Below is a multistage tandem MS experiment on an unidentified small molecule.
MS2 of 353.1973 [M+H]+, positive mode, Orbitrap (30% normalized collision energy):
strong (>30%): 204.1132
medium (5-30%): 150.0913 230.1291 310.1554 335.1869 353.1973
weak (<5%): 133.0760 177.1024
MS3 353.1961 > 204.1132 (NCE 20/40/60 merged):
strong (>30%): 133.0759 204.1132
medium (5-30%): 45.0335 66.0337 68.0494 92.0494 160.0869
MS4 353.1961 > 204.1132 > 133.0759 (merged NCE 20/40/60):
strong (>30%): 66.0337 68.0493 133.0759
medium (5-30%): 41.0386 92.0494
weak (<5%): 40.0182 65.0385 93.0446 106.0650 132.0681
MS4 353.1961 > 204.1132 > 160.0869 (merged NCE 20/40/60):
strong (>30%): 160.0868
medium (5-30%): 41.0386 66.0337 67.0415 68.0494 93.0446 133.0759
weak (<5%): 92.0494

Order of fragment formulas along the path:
C20H25N4O2+ -(C9H11NO)-> C11H14N3O+ -(C3H5NO)-> C8H9N2+
C20H25N4O2+ -(C9H11NO)-> C11H14N3O+ -(C2H4O)-> C9H10N3+
Q: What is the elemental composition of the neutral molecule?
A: C20H24N4O2
Q: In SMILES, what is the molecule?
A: COc1ccccc1N1CCN(C(=O)c2cc(C)nc(C3CC3)n2)CC1
